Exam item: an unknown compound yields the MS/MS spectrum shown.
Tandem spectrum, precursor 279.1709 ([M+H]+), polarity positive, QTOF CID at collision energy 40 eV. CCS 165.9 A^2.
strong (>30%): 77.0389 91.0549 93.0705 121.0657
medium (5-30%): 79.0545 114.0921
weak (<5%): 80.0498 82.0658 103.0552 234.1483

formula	C15H22N2O3
smiles	COCC1(C(N)=O)CCCN1Cc1ccc(CO)cc1
